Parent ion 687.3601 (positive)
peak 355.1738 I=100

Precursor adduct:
[2M+Na]+
What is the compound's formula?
C17H24N4O3
Which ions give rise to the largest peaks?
355.1738 C17H24N4NaO3+
Which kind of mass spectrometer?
Bruker timsTOF Pro 2
Which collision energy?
20/40/60 eV combined
CCS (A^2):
253.6
